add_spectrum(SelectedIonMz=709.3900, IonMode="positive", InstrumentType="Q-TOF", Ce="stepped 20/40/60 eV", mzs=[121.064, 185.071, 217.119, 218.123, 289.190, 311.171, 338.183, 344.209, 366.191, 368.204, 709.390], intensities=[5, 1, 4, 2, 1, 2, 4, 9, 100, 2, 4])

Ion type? [2M+Na]+. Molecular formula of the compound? C18H25N5O2. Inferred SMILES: COc1ccccc1Cn1nnnc1N1CCOCC(C2CCC2)C1.
